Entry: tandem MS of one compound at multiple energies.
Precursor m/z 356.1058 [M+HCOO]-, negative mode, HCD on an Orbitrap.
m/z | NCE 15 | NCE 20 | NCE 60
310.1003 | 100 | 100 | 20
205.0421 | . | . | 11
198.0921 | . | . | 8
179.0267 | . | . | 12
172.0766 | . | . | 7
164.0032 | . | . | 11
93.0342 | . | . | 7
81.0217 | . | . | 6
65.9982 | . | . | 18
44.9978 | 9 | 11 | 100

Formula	C19H18ClNO
Smiles	O=C1C=C(NCc2ccccc2)CC(c2ccc(Cl)cc2)C1
